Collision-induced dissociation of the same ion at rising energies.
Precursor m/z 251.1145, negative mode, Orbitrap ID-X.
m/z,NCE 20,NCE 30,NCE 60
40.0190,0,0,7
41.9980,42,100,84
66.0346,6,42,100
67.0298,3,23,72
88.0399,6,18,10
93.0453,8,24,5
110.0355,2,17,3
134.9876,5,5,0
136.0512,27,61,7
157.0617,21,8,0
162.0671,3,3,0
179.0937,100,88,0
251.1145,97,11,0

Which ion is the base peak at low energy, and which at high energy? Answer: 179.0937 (C8H11N4O-) and 66.0346 (C4H4N-), respectively.
adduct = [M-H]-
fragments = 179.0937 C8H11N4O-; 157.0617 C6H9N2O3-; 136.0512 C6H6N3O-; 110.0355 C4H4N3O-; 93.0453 C5H5N2-; 88.0399 C3H6NO2-; 67.0298 C3H3N2-; 66.0346 C4H4N-
formula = C11H16N4O3
smiles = COCC(=O)N1CCN(C(=O)c2ccn[nH]2)CC1
